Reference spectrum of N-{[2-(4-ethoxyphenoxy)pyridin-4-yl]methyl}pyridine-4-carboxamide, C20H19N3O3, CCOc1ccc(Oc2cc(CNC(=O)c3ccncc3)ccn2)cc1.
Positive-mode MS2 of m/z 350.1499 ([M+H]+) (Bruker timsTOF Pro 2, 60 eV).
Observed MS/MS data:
peakList = [(78.034, 100, "C5H4N+"), (106.029, 71, "C6H4NO+"), (107.061, 43, "C6H7N2+"), (94.042, 42), (172.076, 34, "C11H10NO+"), (80.050, 28, "C5H6N+"), (170.061, 19, "C11H8NO+"), (144.080, 17, "C10H10N+"), (201.078, 15, "C12H11NO2+"), (171.067, 14, "C11H9NO+"), (200.070, 14, "C12H10NO2+"), (215.081, 13, "C12H11N2O2+"), (183.068, 13, "C12H9NO+"), (127.055, 12), (143.073, 12, "C10H9N+"), (188.071, 12, "C11H10NO2+")]
CCS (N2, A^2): 186.6
